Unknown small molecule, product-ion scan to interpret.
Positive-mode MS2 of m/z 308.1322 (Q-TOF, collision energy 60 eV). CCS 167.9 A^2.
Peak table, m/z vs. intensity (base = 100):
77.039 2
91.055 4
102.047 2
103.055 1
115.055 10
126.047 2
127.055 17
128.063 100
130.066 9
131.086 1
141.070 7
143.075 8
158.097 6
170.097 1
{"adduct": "[M+H]+", "neutral_mass": "307.1242", "precursor_ion": "C16H22NO3S+", "fragments": "158.097 C11H12N+, 141.070 C11H9+, 130.066 C9H8N+, 128.063 C10H8+, 127.055 C10H7+, 115.055 C9H7+, 91.055 C7H7+", "diagnostic_ions": "91.055 = benzyl/tropylium, 77.039 = phenyl", "formula": "C16H21NO3S", "rdbe": "7", "groups": "amide, benzene ring", "smiles": "CC(C)(C(=O)N1Cc2ccccc2C2(CC2)C1)S(C)(=O)=O"}
